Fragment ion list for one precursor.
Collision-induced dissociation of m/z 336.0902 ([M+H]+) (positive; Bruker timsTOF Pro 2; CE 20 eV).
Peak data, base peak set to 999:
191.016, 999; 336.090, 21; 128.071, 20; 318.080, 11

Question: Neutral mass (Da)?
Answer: 335.0827
Question: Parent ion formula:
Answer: C16H18NO5S+
Question: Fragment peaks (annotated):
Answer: 191.016 C10H7O2S+
Question: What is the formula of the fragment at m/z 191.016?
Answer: C10H7O2S+
Question: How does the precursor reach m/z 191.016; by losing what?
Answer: C6H11NO3
Question: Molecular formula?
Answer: C16H17NO5S
Question: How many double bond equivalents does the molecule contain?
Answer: 9
Question: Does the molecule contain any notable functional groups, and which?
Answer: carboxylic acid; amide; methoxy; benzene ring; morpholine; thiophene
Question: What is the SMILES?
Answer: COc1ccc2cc(C(=O)N3CCOCC3CC(=O)O)sc2c1
